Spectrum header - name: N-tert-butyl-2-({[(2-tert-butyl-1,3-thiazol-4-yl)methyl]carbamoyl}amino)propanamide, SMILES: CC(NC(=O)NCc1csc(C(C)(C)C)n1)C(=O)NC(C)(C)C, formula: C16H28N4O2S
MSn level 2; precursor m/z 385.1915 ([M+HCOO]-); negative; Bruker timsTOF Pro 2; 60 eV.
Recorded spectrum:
87.056=18 | 115.059=3 | 126.092=12 | 143.119=100 | 169.078=3 | 169.082=4
